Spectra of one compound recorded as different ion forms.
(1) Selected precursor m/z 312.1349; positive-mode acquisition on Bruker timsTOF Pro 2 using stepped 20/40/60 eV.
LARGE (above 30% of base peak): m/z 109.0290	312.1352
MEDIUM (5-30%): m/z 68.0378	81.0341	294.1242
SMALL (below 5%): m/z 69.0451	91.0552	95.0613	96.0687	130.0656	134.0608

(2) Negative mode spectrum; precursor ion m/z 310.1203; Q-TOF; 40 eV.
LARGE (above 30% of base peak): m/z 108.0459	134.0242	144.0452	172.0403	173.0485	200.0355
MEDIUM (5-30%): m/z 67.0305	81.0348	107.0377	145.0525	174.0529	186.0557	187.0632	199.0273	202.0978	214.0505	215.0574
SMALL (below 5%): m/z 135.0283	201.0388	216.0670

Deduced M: 311.1276 from 312.1349 as [M+H]+, 311.1276 from 310.1203 as [M-H]-.
formula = C17H17N3O3
fragments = from the [M-H]- precursor, 200.0355 C11H6NO3-, 173.0485 C10H7NO2-, 172.0403 C10H6NO2-, 134.0242 C7H4NO2-, 108.0459 C6H6NO-
smiles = Cc1cc(C(=O)Nc2cccc(OCCn3ccnc3)c2)co1
